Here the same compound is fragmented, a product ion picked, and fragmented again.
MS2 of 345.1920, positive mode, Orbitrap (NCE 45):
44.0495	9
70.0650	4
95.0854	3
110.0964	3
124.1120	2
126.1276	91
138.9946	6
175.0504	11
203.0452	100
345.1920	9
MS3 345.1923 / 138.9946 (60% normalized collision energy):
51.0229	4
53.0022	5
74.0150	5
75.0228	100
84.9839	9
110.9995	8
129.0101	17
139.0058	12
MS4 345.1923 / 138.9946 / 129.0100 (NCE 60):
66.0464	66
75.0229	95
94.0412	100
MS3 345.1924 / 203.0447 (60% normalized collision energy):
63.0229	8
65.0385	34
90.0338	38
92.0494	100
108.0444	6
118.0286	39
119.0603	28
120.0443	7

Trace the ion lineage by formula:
C18H25N4O3+, minus C8H18N2 gives C10H7N2O3+
1. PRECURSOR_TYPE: [M+H]+
2. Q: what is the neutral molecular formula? C18H24N4O3
3. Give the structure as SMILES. CN1CCC(CCNC(=O)c2ccc3c(c2)NC(=O)CNC3=O)CC1
4. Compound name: N-[2-(1-methylpiperidin-4-yl)ethyl]-2,5-dioxo-2,3,4,5-tetrahydro-1H-1,4-benzodiazepine-8-carboxamide
